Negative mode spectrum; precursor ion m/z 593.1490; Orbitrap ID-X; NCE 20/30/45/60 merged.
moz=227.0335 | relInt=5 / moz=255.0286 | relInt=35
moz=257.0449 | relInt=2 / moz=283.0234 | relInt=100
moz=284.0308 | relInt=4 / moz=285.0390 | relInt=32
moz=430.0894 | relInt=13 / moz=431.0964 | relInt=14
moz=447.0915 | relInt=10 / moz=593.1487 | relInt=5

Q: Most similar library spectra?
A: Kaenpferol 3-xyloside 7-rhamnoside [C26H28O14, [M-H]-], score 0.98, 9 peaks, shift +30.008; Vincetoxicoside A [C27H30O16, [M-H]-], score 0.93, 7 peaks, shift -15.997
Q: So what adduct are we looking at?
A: [M-H]-
Q: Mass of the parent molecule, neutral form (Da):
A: 594.1585
Q: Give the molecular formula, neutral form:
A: C27H30O15
Q: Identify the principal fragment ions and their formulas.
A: 431.0964 C21H19O10-, 430.0894 C21H18O10-, 285.0390 C15H9O6-, 283.0234 C15H7O6-, 255.0286 C14H7O5-
Q: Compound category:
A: Phenylpropanoids and polyketides > Flavonoids > Flavonoid glycosides
Q: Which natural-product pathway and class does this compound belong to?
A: Shikimates and Phenylpropanoids; Flavonoids; Flavonols
Q: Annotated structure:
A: CC1OC(Oc2cc(O)c3c(=O)c(OC4OC(CO)C(O)C(O)C4O)c(-c4ccc(O)cc4)oc3c2)C(O)C(O)C1O
